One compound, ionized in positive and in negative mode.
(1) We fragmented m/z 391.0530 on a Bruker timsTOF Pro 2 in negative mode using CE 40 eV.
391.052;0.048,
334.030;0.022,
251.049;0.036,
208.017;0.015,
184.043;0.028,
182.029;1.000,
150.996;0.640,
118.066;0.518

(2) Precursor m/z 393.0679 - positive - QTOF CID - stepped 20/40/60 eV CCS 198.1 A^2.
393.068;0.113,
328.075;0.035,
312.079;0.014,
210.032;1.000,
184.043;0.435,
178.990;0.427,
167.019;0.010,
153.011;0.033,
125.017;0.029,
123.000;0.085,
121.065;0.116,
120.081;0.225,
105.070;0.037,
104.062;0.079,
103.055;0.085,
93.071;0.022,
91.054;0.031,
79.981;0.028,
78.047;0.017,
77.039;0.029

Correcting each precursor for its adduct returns 392.0603 from 391.0530 as [M-H]-; 392.0606 from 393.0679 as [M+H]+.
Elemental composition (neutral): C18H17ClN2O4S
Can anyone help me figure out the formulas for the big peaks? from the [M+H]+ precursor, 210.032 C10H9ClNO2+, 184.043 C8H10NO2S+, 178.990 C9H4ClO2+, 123.000 C7H4Cl+, 103.055 C8H7+
Inferred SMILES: CC(c1ccc(S(N)(=O)=O)cc1)N(C)C(=O)c1cc2cc(Cl)ccc2o1
